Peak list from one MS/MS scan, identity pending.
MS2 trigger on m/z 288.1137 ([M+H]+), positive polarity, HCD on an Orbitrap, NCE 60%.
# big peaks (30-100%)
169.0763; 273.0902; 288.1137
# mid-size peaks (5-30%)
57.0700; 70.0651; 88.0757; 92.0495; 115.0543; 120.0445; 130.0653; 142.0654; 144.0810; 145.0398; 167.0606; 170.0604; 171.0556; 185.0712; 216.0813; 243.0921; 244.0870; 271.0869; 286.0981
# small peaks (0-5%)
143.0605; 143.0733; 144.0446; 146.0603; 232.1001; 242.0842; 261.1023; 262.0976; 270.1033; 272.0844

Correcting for [M+H]+, the parent compound comes out at 288.1137 - 1.0073 = 287.1064 Da.
The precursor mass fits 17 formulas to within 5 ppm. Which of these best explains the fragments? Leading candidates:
C10H15ClFN7 +1.0 ppm, 69%
C18H13N3O +2.0 ppm, 99%
C15H14FN3O2 -2.0 ppm, 61%
C8H11F2N9O +3.3 ppm, 95%
Scoring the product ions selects C18H13N3O (mass error +2.0 ppm, RDBE 14).
Annotated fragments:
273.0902 C17H11N3O+, loss of CH3
271.0869 C18H11N2O+, loss of ammonia (H3N)
244.0870 C16H10N3+, loss of C2H4O
145.0398 C8H5N2O+, loss of C10H9N
144.0810 C10H10N+, loss of C8H4N2O
142.0654 C10H8N+, loss of C8H6N2O
115.0543 C9H7+, loss of C9H7N3O
Fragment-to-structure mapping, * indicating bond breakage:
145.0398 *c1nc2ccccc2c(=O)n1*
144.0810 *CCc1c(*)[nH]c2ccccc12
142.0654 *CCc1c(*)[nH]c2ccccc12
The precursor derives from Rutaecarpine (C18H13N3O), SMILES c1cccc2nc3n(c(=O)c12)CCc1c-3[nH]c2ccccc12.
